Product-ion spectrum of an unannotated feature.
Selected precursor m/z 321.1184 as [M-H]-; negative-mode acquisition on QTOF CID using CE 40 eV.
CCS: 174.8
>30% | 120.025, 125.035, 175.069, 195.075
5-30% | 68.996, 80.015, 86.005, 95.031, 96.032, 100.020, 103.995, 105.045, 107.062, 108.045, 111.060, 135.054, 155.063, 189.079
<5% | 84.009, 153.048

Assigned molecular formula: C12H17F3N4O3. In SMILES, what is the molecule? Cc1noc(C2CN(CC(=O)NCC(F)(F)F)CC(C)O2)n1.
